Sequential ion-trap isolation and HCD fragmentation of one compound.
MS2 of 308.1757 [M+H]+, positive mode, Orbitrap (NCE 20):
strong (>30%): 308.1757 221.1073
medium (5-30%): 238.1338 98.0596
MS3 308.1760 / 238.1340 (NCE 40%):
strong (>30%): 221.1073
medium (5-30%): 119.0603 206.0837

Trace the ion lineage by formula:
C19H22N3O+, minus C4H6O gives C15H16N3+
Q: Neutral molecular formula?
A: C19H21N3O
Q: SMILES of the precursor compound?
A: CC(C)C(=O)NC(Cc1ccccc1)c1nc2ccccc2[nH]1
Q: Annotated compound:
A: N-[1-(1H-benzimidazol-2-yl)-2-phenylethyl]-2-methylpropanamide
